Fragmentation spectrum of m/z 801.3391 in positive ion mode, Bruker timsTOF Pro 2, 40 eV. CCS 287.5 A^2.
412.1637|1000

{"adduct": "[2M+Na]+", "formula": "C23H23N3O3"}
